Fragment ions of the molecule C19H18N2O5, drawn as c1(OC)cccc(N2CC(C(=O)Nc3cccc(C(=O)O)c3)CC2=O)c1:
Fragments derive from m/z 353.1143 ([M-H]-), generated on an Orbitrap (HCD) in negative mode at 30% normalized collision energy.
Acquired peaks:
m/e,relative abundance
146.060,7
174.055,100
204.065,2
218.045,56
353.113,5
